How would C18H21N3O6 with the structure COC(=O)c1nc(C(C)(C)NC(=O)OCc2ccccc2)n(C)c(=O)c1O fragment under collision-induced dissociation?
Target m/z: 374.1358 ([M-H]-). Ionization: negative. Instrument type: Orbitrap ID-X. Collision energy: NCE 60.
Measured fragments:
# Ion m/z|Abund
41.998|0.26
44.998|0.02
65.998|0.03
99.008|0.07
107.061|0.08
149.008|0.03
149.035|0.06
150.043|0.05
163.050|0.04
164.058|0.04
165.030|0.02
167.045|0.05
180.053|1.00
183.040|0.02
208.048|0.29
223.071|0.45
